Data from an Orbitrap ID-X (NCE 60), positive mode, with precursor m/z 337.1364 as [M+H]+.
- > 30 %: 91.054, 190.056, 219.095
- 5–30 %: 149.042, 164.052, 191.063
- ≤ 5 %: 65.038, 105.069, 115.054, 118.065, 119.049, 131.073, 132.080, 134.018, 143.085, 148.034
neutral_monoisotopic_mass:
336.1296
Precursor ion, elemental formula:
C20H21N2OS+
Major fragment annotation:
219.095 C12H15N2S+; 191.063 C10H11N2S+; 190.056 C10H10N2S+; 119.049 C8H7O+; 91.054 C7H7+
What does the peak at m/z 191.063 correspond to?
C10H11N2S+
Mass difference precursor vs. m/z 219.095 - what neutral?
C8H6O
Anything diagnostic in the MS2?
91.054 = benzyl/tropylium
Deduce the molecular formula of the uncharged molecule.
C20H20N2OS
IHD?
12
Substructures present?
amide; benzene ring; thiazole
Which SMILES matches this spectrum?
CCN(C(=O)Cc1ccccc1)c1nc(-c2ccc(C)cc2)cs1
